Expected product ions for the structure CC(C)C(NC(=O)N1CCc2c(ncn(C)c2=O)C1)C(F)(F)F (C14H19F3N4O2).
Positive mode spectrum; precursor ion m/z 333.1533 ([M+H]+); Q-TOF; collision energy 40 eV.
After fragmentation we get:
80.050 9 C5H6N+
92.050 44
108.045 14
109.077 10
123.057 5
137.072 62
149.072 100
150.071 17
151.051 7
164.084 14
166.098 29
192.078 61 C9H10N3O2+
CCS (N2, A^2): 176.0
